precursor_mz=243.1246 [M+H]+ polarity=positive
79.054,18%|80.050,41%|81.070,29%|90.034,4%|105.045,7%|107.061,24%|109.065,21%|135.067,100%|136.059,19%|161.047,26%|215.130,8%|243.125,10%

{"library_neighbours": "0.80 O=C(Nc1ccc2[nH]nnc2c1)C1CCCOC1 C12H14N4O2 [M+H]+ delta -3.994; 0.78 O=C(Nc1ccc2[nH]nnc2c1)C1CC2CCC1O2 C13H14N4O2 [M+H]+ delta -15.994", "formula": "C13H14N4O", "precursor_ion": "C13H15N4O+", "fragments": "215.130 C12H15N4+, 161.047 C7H5N4O+, 135.067 C6H7N4+, 109.065 C7H9O+, 90.034 C6H4N+, 81.070 C6H9+, 80.050 C5H6N+, 79.054 C6H7+", "smiles": "O=C(Nc1ccc2[nH]nnc2c1)C1C2CCCC21", "instrument": "Bruker timsTOF Pro 2", "collision_energy": "40 eV", "ccs": "165.2"}
